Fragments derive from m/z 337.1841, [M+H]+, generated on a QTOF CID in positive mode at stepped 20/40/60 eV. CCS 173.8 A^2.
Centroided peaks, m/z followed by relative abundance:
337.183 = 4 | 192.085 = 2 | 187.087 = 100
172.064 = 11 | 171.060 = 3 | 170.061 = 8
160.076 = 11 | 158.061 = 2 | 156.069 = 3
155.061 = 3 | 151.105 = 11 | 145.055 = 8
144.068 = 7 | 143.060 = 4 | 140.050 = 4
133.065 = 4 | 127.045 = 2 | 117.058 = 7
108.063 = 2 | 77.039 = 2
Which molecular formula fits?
C17H22F2N4O
Annotated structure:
COc1ccc(-c2n[nH]cc2CN2CCN(CC(F)F)CC2)cc1
